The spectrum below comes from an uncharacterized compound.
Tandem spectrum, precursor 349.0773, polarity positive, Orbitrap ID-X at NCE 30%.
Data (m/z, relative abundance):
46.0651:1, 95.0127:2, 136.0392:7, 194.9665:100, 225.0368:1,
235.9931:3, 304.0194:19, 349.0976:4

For [M+H]+ the neutral molecule weighs 349.0773 - 1.0073 = 348.0700.
60 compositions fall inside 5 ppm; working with C17H17ClN2O2S (+0.3 ppm; RDBE 10).
Taking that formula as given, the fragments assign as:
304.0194 C15H11ClNO2S+, loss of dimethylamine or ethylamine (C2H7N)
194.9665 C9H4ClOS+, loss of C8H14N2O
136.0392 C7H6NO2+, loss of C10H12ClNS
Which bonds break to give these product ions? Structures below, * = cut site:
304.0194 *C(CNC(=O)c1sc2ccccc2c1Cl)c1ccco1
194.9665 *C(=O)c1sc2ccccc2c1Cl
136.0392 *C(=O)NCC(*)c1ccco1
Conclusion: 3-chloro-N-[2-(dimethylamino)-2-(2-furyl)ethyl]-1-benzothiophene-2-carboxamide, C17H17ClN2O2S, CN(C)C(CNC(=O)c1sc2ccccc2c1Cl)c1ccco1.
Any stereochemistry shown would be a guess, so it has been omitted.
